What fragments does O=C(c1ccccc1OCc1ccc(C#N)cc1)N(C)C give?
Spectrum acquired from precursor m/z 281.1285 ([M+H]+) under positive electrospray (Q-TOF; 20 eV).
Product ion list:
72.0453 10
89.0393 2
116.0500 100
121.0286 8
161.1077 2
164.0709 3
165.0783 3
236.0712 27
281.1292 24
